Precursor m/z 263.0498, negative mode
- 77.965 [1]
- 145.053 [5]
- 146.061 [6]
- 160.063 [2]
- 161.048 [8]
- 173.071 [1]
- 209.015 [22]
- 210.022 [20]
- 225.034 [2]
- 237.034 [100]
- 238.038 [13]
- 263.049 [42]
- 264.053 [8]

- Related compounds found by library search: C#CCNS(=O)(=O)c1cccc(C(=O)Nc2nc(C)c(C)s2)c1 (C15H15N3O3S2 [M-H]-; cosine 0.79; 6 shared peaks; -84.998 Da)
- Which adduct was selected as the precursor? [M-H]-
- Formula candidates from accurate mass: C12H12N2O3S (+0.8 ppm), C12H10ClFN4 (-2.7 ppm), C7H7F3N6O2 (-4.5 ppm); 39 CHNOPSFCl formulas within 10 ppm
- Write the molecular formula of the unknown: C12H12N2O3S
- Which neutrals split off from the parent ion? C2H2 (acetylene) to 237.034
- What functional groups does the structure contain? lactam, sulfonamide, benzene ring, alkyne
- Structure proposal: C1CC(=O)Nc2ccc(S(=O)(=O)NCC#C)cc21
- MS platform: Bruker timsTOF Pro 2
- CE: 20 eV
- Collision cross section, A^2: 159.6
